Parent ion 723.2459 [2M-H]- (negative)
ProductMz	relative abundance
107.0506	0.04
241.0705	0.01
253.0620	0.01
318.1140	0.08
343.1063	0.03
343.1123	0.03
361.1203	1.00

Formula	C21H18N2O4
Precursor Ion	C42H35N4O8-
Smiles	Cc1ccc(O)cc1C(=O)Nc1ccc(Oc2cccc(C(N)=O)c2)cc1
Instrument	Bruker timsTOF Pro 2
Collision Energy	60 eV
Ccs	263.0
